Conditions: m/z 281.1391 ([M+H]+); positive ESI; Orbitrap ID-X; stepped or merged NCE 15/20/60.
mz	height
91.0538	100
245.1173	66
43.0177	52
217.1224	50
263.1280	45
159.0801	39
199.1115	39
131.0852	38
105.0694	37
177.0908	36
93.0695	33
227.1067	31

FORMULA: C15H20O5
SMILES: C=C1C(=O)OC2OC3(C)CCC4C(C)CCC1C24OO3
NAME: Artemisitene
